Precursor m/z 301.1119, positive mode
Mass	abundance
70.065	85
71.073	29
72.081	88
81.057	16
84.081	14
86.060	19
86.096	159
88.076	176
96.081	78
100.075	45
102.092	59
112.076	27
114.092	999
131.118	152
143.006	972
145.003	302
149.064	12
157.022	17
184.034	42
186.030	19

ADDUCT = [M+H]+
CANDIDATE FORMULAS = C15H22ClO2P (+0.1 ppm), C14H18ClFN2O2 (+1.8 ppm), C14H20O5S (+4.9 ppm), C17H17ClN2O (+5.6 ppm); 41 CHNOPSFCl formulas within 10 ppm
FORMULA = C14H18ClFN2O2
FRAGMENTS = 143.006 C7H5ClF+, 114.092 C6H12NO+, 88.076 C4H10NO+
DIAGNOSTIC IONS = 100.075 = methylene-morpholinium
SMILES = C1(CNC(=O)Cc2c(F)cccc2Cl)CN(C)CCO1
INSTRUMENT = Bruker timsTOF Pro 2
COLLISION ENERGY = 40 eV
CCS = 168.9
